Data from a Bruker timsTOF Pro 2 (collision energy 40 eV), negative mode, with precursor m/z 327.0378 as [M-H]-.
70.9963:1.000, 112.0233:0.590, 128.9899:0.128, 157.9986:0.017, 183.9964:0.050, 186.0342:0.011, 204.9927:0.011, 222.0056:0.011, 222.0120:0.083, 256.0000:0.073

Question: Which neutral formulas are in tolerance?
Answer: C14H14ClFN2O2S (+0.7 ppm), C9H17ClF3O5P (-1.1 ppm), C13H16Cl2F2O3 (+1.9 ppm), C17H7F3N2O2 (-2.7 ppm), C9H14FN2O8P (-6.4 ppm); 104 CHNOPSFCl formulas within 10 ppm
Question: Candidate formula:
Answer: C14H14ClFN2O2S
Question: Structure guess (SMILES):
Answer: Cc1nc(C)c(C(=O)NC(CO)c2ccc(Cl)c(F)c2)s1
